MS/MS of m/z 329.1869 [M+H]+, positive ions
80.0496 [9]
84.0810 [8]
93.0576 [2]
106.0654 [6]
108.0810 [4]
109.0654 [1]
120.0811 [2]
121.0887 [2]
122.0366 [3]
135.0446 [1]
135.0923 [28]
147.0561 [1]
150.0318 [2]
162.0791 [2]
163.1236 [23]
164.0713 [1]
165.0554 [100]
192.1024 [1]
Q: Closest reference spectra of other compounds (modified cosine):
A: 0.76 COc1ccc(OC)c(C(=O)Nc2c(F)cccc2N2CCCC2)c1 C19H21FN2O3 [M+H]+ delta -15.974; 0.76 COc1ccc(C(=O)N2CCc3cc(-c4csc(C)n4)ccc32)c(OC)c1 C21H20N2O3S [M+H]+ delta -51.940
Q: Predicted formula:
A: C19H24N2O3
Q: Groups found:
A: amide, methoxy, benzene ring, pyridine
Q: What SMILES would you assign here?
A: CCC(c1ccncc1)N(CC)C(=O)c1ccc(OC)cc1OC
Q: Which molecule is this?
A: N-ethyl-2,4-dimethoxy-N-[1-(pyridin-4-yl)propyl]benzamide
Q: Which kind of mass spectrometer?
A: Bruker timsTOF Pro 2
Q: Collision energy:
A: 40 eV
Q: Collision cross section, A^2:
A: 182.1
